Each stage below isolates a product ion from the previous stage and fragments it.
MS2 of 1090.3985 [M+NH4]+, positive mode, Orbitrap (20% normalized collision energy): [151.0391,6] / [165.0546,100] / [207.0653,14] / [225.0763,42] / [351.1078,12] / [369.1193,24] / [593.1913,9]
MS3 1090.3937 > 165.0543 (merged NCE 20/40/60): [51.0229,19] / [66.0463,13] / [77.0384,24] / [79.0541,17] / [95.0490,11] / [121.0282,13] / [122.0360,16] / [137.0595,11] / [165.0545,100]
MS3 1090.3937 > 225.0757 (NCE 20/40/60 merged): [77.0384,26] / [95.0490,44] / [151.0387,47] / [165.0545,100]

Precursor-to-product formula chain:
C48H68NO27+ -(C39H59NO24)-> C9H9O3+
1. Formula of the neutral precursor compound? C48H64O27
2. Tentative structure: CC=C1C(OC2OC(CO)C(O)C(O)C2O)OC=C(C(=O)OC)C1CC(=O)OCC1OC(OCCc2ccc(O)cc2)C(OC(=O)CC2C(C(=O)OC)=COC(OC3OC(CO)C(O)C(O)C3O)C2=CC)C(O)C1O
3. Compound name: Oleonuezhenide
